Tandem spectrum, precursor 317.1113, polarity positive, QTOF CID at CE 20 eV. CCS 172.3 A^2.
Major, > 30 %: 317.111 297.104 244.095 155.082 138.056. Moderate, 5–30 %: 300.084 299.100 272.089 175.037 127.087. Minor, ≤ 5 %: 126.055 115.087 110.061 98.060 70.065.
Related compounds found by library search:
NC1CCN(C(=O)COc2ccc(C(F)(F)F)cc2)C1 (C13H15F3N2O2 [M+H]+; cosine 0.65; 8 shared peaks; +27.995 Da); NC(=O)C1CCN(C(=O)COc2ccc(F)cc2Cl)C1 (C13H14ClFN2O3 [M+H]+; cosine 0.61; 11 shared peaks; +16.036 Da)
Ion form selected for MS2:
[M+H]+
Possible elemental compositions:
C9H13FN8O4 (-1.1 ppm), C14H15F3N2O3 (+1.7 ppm), C7H21ClN8S2 (+6.7 ppm), C15H22FO2PS (-6.9 ppm); 60 CHNOPSFCl formulas within 10 ppm
MolecularFormula:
C14H15F3N2O3
Annotation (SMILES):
NC(=O)C1CCN(C(=O)COc2ccc(C(F)(F)F)cc2)C1
